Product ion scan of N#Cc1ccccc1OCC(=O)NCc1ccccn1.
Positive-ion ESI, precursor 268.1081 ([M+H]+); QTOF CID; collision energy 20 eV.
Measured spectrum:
{"mz": [92.0496, 107.0607, 109.0761, 131.0607, 132.0682, 135.0556, 149.0713, 150.0789, 160.0396, 223.0875, 250.0979, 268.1085],
 "intensity": [8, 6, 8, 31, 23, 15, 3, 11, 5, 3, 4, 100]}
CCS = 155.6
